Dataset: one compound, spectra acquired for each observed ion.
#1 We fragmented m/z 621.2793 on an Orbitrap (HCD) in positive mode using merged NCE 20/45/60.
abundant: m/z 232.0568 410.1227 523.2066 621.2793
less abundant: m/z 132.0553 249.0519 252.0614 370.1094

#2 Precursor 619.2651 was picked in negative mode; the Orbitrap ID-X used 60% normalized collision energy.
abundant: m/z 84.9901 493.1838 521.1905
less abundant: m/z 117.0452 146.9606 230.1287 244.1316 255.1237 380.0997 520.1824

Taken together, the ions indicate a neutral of 620.2720 from 621.2793 as [M+H]+, 620.2724 from 619.2651 as [M-H]-.
{"formula": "C33H35F3N6O3", "fragments": "from the [M-H]- precursor, 117.0452 C7H5N2-, 84.9901 CF3O-", "class": "Organoheterocyclic compounds > Benzimidazoles", "smiles": "CC(C)CCNC(=O)c1ccc2c(c1)nc(Nc1n[nH]c3ccc(-c4ccccc4OC(F)(F)F)cc13)n2C1CCC(O)CC1", "name": "IRAK inhibitor 4"}
